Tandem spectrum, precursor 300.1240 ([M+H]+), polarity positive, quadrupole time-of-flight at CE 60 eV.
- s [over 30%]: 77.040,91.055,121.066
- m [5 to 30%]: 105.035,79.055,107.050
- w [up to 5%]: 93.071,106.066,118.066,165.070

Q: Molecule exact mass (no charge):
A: 299.1158
Q: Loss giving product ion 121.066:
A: C9H9NO3
Q: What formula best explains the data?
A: C17H17NO4
Q: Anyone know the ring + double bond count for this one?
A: 10
Q: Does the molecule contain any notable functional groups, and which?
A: ester; amide; methoxy; benzene ring
Q: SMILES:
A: COC(=O)C(NC(=O)COc1ccccc1)c1ccccc1
